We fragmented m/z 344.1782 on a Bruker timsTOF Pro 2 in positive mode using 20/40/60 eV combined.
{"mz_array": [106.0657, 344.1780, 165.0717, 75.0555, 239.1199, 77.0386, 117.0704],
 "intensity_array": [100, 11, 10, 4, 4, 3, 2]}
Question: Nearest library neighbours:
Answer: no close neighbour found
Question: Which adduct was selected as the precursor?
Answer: [M+H]+
Question: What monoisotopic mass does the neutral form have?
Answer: 343.1696
Question: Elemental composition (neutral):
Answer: C19H22FN3O2
Question: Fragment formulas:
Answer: 239.1199 C12H16FN2O2+; 165.0717 C10H10FO+; 75.0555 C2H7N2O+
Question: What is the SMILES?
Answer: N(C(=O)N(C)CCc1ccncc1)C1CCCOc2c(F)cccc21
